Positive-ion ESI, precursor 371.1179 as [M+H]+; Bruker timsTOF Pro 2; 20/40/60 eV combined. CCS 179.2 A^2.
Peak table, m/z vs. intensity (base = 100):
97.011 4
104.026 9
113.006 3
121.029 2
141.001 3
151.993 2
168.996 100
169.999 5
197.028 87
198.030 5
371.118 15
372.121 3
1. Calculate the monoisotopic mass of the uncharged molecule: 370.1100
2. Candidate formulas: C20H19ClF4 (-1.4 ppm), C9H18F4N4O7 (-1.5 ppm), C15H25ClFO5P (-1.6 ppm), C18H18N4O3S (+1.8 ppm); 124 CHNOPSFCl formulas within 10 ppm
3. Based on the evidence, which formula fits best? C18H18N4O3S
4. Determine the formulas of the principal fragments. 197.028 C9H9O3S+, 168.996 C7H5O3S+, 141.001 C6H5O2S+, 113.006 C5H5OS+, 97.011 C5H5S+
5. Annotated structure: CCS(=O)(=O)c1ccccc1C(=O)Nc1cccc(-c2n[nH]c(C)n2)c1
6. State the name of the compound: 2-(ethanesulfonyl)-N-[3-(5-methyl-1H-1,2,4-triazol-3-yl)phenyl]benzamide
